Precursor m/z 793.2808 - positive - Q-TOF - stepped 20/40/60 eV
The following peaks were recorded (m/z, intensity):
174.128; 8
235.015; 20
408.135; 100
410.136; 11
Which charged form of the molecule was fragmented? [2M+Na]+. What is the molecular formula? C20H23N3O3S. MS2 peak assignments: 408.135 C20H23N3NaO3S+; 174.128 C12H16N+. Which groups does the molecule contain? aniline nitrogen, sulfonamide, benzene ring, pyrrolidine. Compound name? 1-(1,2-benzoxazol-3-yl)-N-{1-[3-(pyrrolidin-1-yl)phenyl]ethyl}methanesulfonamide. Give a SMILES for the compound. CC(NS(=O)(=O)Cc1noc2ccccc12)c1cccc(N2CCCC2)c1.
